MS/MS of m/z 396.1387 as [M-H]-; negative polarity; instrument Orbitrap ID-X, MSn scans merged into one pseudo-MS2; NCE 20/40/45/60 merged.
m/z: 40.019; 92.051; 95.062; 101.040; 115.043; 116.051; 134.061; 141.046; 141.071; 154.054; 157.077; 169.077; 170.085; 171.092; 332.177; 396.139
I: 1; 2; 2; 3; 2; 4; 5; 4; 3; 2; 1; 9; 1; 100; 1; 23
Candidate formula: C21H23N3O3S. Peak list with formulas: 171.092 C11H11N2-, 169.077 C11H9N2-, 101.040 C8H5-. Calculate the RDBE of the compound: 12. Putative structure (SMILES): c1ccccc1-c1c(C)nn(CCNS(=O)(=O)c2ccc(C(C)=O)cc2)c1C.
